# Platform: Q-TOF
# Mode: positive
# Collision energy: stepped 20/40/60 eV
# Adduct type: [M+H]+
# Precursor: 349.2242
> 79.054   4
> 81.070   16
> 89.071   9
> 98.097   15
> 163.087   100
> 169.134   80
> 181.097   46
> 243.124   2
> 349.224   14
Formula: C18H28N4O3
Fragments: 181.097 C9H13N2O2+, 169.134 C9H17N2O+, 163.087 C9H11N2O+, 98.097 C6H12N+, 89.071 C3H9N2O+, 81.070 C6H9+, 79.054 C6H7+
Smiles: CCNC(=O)NC1CCC(OC(=O)c2nc(C)n3c2CCCC3)CC1
